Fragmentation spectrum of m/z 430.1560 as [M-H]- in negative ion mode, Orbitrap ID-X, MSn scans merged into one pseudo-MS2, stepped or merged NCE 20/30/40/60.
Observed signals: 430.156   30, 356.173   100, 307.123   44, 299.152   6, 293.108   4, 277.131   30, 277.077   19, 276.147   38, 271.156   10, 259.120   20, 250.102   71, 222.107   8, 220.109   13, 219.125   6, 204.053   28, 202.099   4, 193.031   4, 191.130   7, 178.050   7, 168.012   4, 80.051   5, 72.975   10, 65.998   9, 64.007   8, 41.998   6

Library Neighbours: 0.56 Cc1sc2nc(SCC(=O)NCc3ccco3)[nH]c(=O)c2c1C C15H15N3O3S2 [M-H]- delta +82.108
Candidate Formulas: C20H25N5O4S (+1.3 ppm), C14H28Cl2F5N5 (-2.1 ppm), C23H21F4N3O (+2.8 ppm), C15H26ClN9O2S (+3.3 ppm), C27H26ClNO2 (-4.5 ppm); 83 CHNOPSFCl formulas within 5 ppm
Formula: C20H25N5O4S
Smiles: Cn1c(=O)c2c(SCC(=O)NCc3ccco3)nc(CC(C)(C)C)nc2n(C)c1=O
